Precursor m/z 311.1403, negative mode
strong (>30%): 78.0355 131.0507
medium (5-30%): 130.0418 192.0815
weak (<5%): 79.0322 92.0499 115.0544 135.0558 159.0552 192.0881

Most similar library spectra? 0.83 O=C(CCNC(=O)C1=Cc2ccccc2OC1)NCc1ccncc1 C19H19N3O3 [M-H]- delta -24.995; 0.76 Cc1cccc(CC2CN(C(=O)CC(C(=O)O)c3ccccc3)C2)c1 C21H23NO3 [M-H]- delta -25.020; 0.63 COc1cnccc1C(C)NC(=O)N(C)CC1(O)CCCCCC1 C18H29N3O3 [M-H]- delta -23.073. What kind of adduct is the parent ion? [M-H]-. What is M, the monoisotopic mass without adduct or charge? 312.1474. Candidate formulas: C18H20N2O3 (+0.6 ppm), C16H22F2N2S (+1.3 ppm), C10H21FN4O6 (+9.8 ppm); 38 CHNOPSFCl formulas within 10 ppm. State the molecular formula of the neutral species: C18H20N2O3. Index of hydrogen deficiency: 10. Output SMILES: Cc1ccccc1CC(C)N(C)C(=O)c1ccnc(C(=O)O)c1. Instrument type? Bruker timsTOF Pro 2. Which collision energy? 60 eV. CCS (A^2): 178.7.
